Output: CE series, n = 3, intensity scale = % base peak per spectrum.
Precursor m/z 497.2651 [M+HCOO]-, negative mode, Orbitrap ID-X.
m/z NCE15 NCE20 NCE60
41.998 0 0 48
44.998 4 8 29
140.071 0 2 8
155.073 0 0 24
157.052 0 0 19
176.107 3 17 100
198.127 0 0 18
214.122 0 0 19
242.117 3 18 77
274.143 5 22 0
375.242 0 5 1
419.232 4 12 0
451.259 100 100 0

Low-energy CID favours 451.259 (C27H35N2O4-), whereas high-energy CID favours 176.107 (C11H14NO-).
FRAGMENTS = 451.259 C27H35N2O4-, 242.117 C15H16NO2-, 214.122 C14H16NO-, 198.127 C14H16N-, 176.107 C11H14NO-, 44.998 CHO2-, 41.998 CNO-
FORMULA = C27H36N2O4
SMILES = COC(=O)C(CC(C)C)NC(=O)C(Cc1ccccc1)NC(=O)c1ccc(C(C)(C)C)cc1
